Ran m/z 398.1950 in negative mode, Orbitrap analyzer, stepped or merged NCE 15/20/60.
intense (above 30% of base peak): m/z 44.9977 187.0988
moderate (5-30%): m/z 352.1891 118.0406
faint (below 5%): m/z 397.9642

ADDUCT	[M+HCOO]-
NEUTRAL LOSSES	CH2O2 (formic acid from the adduct) to 352.1891
FORMULA	C18H23N7O
NAME	4-(5-cyanopyridin-2-yl)-N-[1-(1,5-dimethyl-1H-pyrazol-4-yl)ethyl]piperazine-1-carboxamide
SMILES	Cc1c(C(C)NC(=O)N2CCN(c3ccc(C#N)cn3)CC2)cnn1C
